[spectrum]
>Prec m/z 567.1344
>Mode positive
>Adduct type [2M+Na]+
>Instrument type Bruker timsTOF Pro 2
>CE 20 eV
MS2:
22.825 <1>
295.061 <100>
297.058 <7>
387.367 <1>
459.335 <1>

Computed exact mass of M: 272.0728
Assigned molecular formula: C12H14ClFN2O2
